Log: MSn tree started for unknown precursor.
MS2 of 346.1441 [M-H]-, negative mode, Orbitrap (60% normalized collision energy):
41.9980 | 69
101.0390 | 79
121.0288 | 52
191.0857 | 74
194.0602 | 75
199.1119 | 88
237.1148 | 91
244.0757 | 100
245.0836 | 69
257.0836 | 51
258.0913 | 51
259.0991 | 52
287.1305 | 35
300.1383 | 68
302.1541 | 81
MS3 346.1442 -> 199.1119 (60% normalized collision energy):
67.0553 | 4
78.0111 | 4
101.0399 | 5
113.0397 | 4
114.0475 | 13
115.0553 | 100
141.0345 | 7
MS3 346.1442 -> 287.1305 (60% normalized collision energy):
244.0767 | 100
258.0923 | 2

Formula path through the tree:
C22H20NO3- -(C2H3O2)-> C20H17NO-
formula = C22H21NO3
smiles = CCCCc1c(O)[nH]c(-c2ccccc2)c(C(=O)c2ccccc2)c1=O
